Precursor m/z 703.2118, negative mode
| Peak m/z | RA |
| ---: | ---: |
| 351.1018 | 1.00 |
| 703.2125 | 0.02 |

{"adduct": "[2M-H]-", "formula": "C16H20N2O5S", "rdbe": "8", "instrument": "Bruker timsTOF Pro 2", "collision_energy": "20 eV", "ccs": "242.1"}
